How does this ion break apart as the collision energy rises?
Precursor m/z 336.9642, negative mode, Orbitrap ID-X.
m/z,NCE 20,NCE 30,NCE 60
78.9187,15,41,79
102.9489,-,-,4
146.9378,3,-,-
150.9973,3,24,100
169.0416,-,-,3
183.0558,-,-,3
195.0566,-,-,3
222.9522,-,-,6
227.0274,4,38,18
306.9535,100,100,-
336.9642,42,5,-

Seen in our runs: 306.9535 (C12H8BrN2OS-) tops the low-energy scan, 150.9973 (C6H3N2OS-) tops the high-energy scan.
- What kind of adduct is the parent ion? [M-H]-
- Write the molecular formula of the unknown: C13H11BrN2O2S
- Identify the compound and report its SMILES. O=C(Nc1nc2c(s1)COCC2)c1ccccc1Br
